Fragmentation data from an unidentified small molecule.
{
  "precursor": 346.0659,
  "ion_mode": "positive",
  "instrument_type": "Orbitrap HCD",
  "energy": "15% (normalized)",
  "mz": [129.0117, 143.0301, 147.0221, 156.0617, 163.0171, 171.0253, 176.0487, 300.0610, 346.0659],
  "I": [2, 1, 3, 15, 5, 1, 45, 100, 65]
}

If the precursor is [M+H]+, then M = 346.0659 - 1.0073 = 345.0586 Da.
Taking C13H13F2N3O4S from the 52 candidates at 5 ppm (-2.5 ppm error, RDBE 8).
Assigned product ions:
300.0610 C12H12F2N3O2S+, loss of formic acid (or H2O + CO) (CH2O2)
176.0487 C5H10N3O2S+, loss of C8H4F2O2
156.0617 C8H8F2N+, loss of C5H6N2O4S
Annotation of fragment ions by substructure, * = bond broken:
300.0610 *C(c1c(F)cccc1F)N(C)S(=O)(=O)c1cn(C)cn1
176.0487 *N(C)S(=O)(=O)c1cn(C)cn1
156.0617 *C(c1c(F)cccc1F)N(*)C
Hence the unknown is CN(C(C(=O)O)c1c(F)cccc1F)S(=O)(=O)c1cn(C)cn1, corresponding to C13H13F2N3O4S.
